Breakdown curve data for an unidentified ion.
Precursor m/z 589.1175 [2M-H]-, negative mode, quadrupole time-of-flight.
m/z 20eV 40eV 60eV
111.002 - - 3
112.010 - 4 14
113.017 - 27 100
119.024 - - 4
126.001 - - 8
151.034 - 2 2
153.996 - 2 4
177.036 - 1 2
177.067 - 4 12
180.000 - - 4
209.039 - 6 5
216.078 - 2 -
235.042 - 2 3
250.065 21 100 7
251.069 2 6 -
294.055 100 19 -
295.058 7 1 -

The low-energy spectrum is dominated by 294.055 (C12H12N3O4S-), the high-energy spectrum by 113.017 (C4H5N2S-).
Fragment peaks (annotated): 294.055 C12H12N3O4S-; 250.065 C11H12N3O2S-; 113.017 C4H5N2S-; 112.010 C4H4N2S-
From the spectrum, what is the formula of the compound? C12H13N3O4S
What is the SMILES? CCc1noc(C)c1C(=O)NCc1nc(C(=O)O)cs1
